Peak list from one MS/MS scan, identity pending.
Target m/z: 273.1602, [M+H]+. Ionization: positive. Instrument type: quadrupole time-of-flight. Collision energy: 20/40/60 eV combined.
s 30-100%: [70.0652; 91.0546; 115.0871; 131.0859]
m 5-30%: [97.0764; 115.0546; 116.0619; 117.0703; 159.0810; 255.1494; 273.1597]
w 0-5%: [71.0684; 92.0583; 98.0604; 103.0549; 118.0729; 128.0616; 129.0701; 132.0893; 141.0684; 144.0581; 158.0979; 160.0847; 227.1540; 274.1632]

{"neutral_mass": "272.1525", "precursor_ion": "C16H21N2O2+", "fragments": "131.0859 C10H11+; 117.0703 C9H9+; 115.0871 C5H11N2O+; 91.0546 C7H7+; 70.0652 C4H8N+", "formula": "C16H20N2O2", "groups": "amide, lactam, benzene ring", "smiles": "O=C(CC1CC1c1ccccc1)NC1CCCNC1=O", "name": "N-(2-oxopiperidin-3-yl)-2-[(1S,2R)-2-phenylcyclopropyl]acetamide"}
